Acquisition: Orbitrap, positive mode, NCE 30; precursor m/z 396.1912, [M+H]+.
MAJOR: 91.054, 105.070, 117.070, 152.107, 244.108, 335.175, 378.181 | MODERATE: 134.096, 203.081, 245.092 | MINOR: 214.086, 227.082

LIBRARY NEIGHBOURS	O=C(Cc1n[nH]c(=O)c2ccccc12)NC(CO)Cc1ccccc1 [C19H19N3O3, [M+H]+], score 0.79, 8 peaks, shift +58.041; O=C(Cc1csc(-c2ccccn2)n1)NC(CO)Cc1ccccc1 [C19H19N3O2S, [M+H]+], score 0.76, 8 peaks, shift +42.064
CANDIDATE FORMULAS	C14H26F5N3O4 (-1.1 ppm), C22H25N3O4 (-1.5 ppm), C22H28ClF2NO (+3.0 ppm), C23H21N7 (-4.9 ppm); 41 CHNOPSFCl formulas within 5 ppm
FORMULA	C22H25N3O4
FRAGMENTS	335.175 C21H23N2O2+; 244.108 C13H14N3O2+; 117.070 C9H9+; 105.070 C8H9+; 91.054 C7H7+
SMILES	O=C(CC1NC(=O)N(CCc2ccccc2)C1=O)NC(CO)Cc1ccccc1
